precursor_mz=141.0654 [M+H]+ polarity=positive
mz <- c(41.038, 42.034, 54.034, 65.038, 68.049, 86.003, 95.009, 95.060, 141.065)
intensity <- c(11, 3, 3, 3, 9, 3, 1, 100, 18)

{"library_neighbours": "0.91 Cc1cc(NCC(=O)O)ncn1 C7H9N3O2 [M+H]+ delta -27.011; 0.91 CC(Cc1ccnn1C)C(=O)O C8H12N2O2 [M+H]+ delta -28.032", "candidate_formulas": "C6H8N2O2 (-3.2 ppm)", "formula": "C6H8N2O2", "neutral_losses": "CH2O2 (formic acid (or H2O + CO)) to 95.060", "smiles": "Cc1cnn(CC(=O)O)c1", "instrument": "Orbitrap ID-X", "collision_energy": "merged NCE 20/30/60"}
